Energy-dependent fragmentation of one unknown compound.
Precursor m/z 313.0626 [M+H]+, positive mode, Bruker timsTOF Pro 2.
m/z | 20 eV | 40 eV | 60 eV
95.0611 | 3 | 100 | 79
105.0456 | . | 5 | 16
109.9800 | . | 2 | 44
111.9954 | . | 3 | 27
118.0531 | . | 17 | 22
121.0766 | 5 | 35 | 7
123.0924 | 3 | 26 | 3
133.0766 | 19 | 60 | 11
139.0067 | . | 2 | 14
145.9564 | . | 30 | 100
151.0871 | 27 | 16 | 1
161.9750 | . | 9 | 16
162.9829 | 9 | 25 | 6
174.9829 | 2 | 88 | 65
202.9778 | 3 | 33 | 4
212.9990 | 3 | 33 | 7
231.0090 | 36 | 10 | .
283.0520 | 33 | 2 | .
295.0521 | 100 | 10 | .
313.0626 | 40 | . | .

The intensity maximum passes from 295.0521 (C13H13Cl2N4+) at low energy to 145.9564 (C5H2Cl2N+) at high energy.
Formula: C13H14Cl2N4O
Smiles: Cn1cc(C2OCCC2Nc2ncc(Cl)cc2Cl)cn1
